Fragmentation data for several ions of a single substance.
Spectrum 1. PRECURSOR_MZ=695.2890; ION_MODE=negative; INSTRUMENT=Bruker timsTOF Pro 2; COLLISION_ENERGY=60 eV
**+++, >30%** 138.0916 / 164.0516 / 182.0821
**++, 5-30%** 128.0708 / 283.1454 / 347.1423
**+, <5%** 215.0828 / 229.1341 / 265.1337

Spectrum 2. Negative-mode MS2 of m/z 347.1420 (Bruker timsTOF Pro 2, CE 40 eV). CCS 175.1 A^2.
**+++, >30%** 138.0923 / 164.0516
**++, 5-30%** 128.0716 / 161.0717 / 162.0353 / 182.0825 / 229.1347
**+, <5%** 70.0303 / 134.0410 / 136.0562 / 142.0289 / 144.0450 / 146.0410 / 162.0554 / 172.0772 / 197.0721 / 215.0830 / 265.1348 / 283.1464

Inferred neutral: 348.1481 from 695.2890 as [2M-H]-, 348.1493 from 347.1420 as [M-H]-
Write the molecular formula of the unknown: C18H21FN2O4. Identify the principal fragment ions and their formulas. from the [2M-H]- precursor, 283.1454 C17H19N2O2-; 182.0821 C9H12NO3-; 164.0516 C9H7FNO-; 138.0916 C8H12NO-; 128.0708 C6H10NO2-. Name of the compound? 1-[3-(6-fluoro-2-oxo-1,2,3,4-tetrahydroquinolin-1-yl)propanoyl]piperidine-3-carboxylic acid. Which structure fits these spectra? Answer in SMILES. O=C(O)C1CCCN(C(=O)CCN2C(=O)CCc3cc(F)ccc32)C1.
